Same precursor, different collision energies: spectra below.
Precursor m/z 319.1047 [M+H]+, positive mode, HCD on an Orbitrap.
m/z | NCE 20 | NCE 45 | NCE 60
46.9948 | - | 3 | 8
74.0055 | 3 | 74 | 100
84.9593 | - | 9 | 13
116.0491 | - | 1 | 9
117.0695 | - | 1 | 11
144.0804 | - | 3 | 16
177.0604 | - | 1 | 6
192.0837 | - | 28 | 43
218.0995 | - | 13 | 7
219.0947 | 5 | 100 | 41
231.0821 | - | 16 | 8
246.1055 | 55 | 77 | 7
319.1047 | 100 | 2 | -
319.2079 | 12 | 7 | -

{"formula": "C15H18N4S2", "smiles": "n1cc(-c2cc3c(c(SC)n2)CCCCC3)nc(SC)n1"}
